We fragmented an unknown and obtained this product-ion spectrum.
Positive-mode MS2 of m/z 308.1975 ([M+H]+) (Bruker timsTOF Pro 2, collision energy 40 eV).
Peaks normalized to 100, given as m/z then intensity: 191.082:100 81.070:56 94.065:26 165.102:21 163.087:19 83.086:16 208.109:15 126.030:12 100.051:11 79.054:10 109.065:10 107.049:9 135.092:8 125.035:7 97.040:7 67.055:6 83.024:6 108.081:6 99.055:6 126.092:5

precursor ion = C16H26N3O3+
formula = C16H25N3O3
rdbe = 6
smiles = O=C(Cc1noc(CC2(O)CCCC2)n1)NC1CCCCC1
